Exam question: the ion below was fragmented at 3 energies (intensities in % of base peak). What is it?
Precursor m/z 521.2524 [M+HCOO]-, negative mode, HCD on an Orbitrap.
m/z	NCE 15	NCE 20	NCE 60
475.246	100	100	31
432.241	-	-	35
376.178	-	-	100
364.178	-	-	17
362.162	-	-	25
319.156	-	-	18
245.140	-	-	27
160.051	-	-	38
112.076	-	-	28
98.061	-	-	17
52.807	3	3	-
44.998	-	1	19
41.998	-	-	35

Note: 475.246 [C26H31N6O3-] is the top peak at low CE, replaced by 376.178 [C21H22N5O2-] once the energy is high.
{"fragments": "475.246 C26H31N6O3-, 432.241 C25H30N5O2-, 376.178 C21H22N5O2-, 364.178 C20H22N5O2-, 362.162 C20H20N5O2-, 319.156 C19H19N4O-, 245.140 C13H17N4O-, 160.051 C8H6N3O-", "formula": "C26H32N6O3", "smiles": "NC(=O)C1CCCN(c2ccc(C(=O)Nc3ccc(N4CCN(C(=O)C5CC5)CC4)nc3)cc2)C1"}
